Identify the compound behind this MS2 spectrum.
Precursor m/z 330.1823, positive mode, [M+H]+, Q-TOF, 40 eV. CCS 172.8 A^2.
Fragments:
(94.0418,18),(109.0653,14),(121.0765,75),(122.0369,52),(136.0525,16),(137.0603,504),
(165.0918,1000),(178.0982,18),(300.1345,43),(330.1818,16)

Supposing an [M+H]+ ion, M works out to 330.1823 - 1.0073 = 329.1750 Da.
We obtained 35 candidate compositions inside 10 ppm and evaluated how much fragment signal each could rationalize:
C15H24FN3O4 -0.2 ppm, 100%
C11H23N9OS +1.2 ppm, 100%
C16H28NO4P -1.7 ppm, 100%
C18H23N3O3 +3.3 ppm, 100%
Fragment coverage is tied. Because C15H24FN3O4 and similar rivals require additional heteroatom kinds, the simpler C18H23N3O3 is chosen (+3.3 ppm; RDBE 9).
Fragments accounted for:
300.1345 C16H18N3O3+, loss of C2H6
165.0918 C10H13O2+, loss of C8H11N3O
137.0603 C8H9O2+, loss of C10H15N3O
121.0765 C7H9N2+, loss of C11H15NO3
Hence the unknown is N(Cc1ccc(OC)c(OCC)c1)C(=O)C1CCn2ccnc2C1, corresponding to C18H23N3O3.
